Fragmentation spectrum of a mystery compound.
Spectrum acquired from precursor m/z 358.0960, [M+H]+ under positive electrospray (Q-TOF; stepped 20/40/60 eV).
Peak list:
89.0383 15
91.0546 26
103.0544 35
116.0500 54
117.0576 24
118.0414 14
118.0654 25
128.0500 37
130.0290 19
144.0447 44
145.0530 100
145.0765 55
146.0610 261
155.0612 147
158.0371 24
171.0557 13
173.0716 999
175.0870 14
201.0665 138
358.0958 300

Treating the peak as [M+H]+ leaves a neutral of 358.0960 - 1.0073 = 357.0887 Da.
Of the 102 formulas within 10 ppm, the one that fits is C18H16ClN3O3 (+2.0 ppm, RDBE 12).
The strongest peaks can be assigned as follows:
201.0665 C11H9N2O2+, loss of C7H8ClNO
173.0716 C10H9N2O+, loss of C8H8ClNO2
155.0612 C10H7N2+, loss of C8H10ClNO3
146.0610 C9H8NO+, loss of C9H9ClN2O2
145.0765 C9H9N2+, loss of C9H8ClNO3
144.0447 C9H6NO+, loss of C9H11ClN2O2
116.0500 C8H6N+, loss of C10H11ClN2O3
Taken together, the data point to COc1cc(NC(=O)Cc2nn(C)c(=O)c3ccccc23)ccc1Cl (C18H16ClN3O3).
